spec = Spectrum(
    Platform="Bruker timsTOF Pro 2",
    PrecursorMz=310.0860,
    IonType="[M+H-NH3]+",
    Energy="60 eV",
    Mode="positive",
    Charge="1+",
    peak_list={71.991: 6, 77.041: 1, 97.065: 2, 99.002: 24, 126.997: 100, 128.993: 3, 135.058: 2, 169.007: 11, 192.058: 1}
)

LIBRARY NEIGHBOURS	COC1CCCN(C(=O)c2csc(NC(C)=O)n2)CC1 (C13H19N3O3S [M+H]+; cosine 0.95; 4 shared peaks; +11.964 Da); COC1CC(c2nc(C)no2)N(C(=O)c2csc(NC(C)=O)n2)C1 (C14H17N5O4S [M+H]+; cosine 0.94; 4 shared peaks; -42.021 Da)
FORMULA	C13H18N4O4S
PRECURSOR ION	C13H16N3O4S+
FRAGMENTS	169.007 C6H5N2O2S+; 126.997 C4H3N2OS+; 99.002 C3H3N2S+
RDBE	7
NAME	N-[(4-carbamoyloxan-4-yl)methyl]-2-acetamido-1,3-thiazole-4-carboxamide
SMILES	C1COCCC1(CNC(=O)c1csc(NC(C)=O)n1)C(N)=O
